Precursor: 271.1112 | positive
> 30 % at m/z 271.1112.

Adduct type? [M+H]+. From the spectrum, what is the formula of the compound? C12H18N2O3S. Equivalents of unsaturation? 5. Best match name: 4-[4-(hydroxymethyl)piperidin-1-yl]benzenesulfonamide. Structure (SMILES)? NS(=O)(=O)c1ccc(N2CCC(CO)CC2)cc1. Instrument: Orbitrap ID-X. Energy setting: 15% (normalized).
